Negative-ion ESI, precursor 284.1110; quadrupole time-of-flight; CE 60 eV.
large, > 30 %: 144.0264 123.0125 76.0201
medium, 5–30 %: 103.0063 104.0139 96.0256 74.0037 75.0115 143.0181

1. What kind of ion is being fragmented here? [M-H]-
2. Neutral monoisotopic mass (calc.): 285.1176
3. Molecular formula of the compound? C14H17F2NO3
4. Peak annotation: 144.0264 C6H4F2NO-, 123.0125 C6H2FNO-, 104.0139 C6H2NO-, 103.0063 C6HNO-, 96.0256 C5H3FN-
5. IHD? 6
6. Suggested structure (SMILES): CCOC1CC(CC(=O)Nc2c(O)cc(F)cc2F)C1
7. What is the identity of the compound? N-(2,4-difluoro-6-hydroxyphenyl)-2-(3-ethoxycyclobutyl)acetamide
